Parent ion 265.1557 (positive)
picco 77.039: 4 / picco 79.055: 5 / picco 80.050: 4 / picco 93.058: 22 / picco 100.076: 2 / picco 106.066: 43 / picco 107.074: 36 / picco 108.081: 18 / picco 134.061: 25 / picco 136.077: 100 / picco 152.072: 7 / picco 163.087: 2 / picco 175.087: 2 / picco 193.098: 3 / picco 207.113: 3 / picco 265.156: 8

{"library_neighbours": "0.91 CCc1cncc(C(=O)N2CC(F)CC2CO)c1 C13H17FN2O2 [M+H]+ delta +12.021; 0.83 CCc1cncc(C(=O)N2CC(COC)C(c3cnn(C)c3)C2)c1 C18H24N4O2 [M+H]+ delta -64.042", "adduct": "[M+H]+", "neutral_mass": "264.1474", "formula": "C14H20N2O3", "fragments": "136.077 C8H10NO+; 134.061 C8H8NO+; 107.074 C7H9N+; 106.066 C7H8N+; 93.058 C6H7N+", "groups": "amide, alcohol, methoxy, pyridine, pyrrolidine", "smiles": "CCc1cncc(C(=O)N2CC(OC)CC2CO)c1", "instrument": "Bruker timsTOF Pro 2", "collision_energy": "40 eV"}
